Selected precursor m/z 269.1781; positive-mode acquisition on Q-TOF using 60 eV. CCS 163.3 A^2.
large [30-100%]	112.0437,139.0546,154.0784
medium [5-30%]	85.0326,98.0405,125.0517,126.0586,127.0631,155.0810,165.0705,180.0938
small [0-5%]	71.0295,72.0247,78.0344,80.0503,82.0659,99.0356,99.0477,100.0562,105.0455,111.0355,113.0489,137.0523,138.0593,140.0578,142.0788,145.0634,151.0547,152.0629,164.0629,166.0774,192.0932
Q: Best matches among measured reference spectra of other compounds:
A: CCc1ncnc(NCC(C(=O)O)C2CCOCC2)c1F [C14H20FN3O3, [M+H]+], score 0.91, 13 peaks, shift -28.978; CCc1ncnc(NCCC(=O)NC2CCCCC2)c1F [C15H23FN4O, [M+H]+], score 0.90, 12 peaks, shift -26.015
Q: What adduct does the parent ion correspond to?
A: [M+H]+
Q: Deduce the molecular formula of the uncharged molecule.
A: C13H21FN4O
Q: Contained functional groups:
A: alcohol; secondary amine; piperidine; pyrimidine; aryl fluoride
Q: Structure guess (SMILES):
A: CCc1ncnc(N2CCC(NCCO)CC2)c1F
